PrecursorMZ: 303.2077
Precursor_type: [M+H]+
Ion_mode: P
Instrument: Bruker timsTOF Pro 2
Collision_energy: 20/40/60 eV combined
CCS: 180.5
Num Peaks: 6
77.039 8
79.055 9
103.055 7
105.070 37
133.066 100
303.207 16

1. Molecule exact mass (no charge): 302.1994
2. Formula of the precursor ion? C18H27N2O2+
3. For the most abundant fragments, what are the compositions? 133.066 C9H9O+; 105.070 C8H9+; 79.055 C6H7+
4. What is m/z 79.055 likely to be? C6H7+
5. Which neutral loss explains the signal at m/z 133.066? C9H18N2O
6. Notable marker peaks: 77.039 = phenyl
7. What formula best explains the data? C18H26N2O2
8. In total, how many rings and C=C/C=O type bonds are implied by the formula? 7
9. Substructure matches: amide, tertiary amine, benzene ring, piperazine
10. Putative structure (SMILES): Cc1ccc(C(=O)N2CCN(C3CCOCC3)CC2)c(C)c1
